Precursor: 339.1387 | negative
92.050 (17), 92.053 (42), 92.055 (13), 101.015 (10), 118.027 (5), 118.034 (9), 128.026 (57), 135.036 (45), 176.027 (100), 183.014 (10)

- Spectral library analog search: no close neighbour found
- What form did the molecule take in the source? [M-H]-
- Neutral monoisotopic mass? 340.1448
- Which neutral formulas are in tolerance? C16H24N2O4S (+0.9 ppm), C17H17FN6O (+3.5 ppm), C22H19F3 (+6.1 ppm), C18H22F2O4 (-7.8 ppm), C16H25ClN4S (-8.4 ppm); 58 CHNOPSFCl formulas within 10 ppm
- What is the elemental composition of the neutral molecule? C17H17FN6O
- Assign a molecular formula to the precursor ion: C17H16FN6O-
- Identify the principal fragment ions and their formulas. 92.050 C6H6N-
- SMILES: CC(C)n1nnnc1-c1ccc(NC(=O)Cc2cccnc2)cc1F
- Which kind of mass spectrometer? Bruker timsTOF Pro 2
- CE: 60 eV
- Collision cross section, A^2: 186.9
